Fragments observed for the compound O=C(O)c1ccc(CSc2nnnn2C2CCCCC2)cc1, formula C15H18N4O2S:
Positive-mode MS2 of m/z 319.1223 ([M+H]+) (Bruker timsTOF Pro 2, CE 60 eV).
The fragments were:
# MAJOR (> 30 %)
107.0496
# MODERATE (5–30 %)
77.0391	121.0112	135.0445
# MINOR (≤ 5 %)
79.0546	105.0334	149.0058
